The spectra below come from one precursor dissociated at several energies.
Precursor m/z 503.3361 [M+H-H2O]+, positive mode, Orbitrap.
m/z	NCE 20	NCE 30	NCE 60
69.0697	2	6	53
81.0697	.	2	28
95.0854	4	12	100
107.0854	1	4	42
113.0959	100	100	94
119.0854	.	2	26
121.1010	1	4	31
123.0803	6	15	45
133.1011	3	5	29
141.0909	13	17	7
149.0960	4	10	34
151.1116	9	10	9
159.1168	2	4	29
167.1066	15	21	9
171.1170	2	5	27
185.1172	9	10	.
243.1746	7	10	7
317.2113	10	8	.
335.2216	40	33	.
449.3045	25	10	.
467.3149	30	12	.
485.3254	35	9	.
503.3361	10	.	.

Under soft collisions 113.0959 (C7H13O+) leads; under hard collisions 95.0854 (C7H11+) leads.
{"formula": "C30H48O7", "class": "Lipids and lipid-like molecules > Steroids and steroid derivatives", "np_class": "Terpenoids / Triterpenoids", "name": "Cucurbitacin IIb", "smiles": "CC1(C)C2=CCC3C(C)(C(=O)CC4(C)C(C(C)(O)C(=O)CCC(C)(C)O)C(O)CC34C)C2CC(O)C1O"}
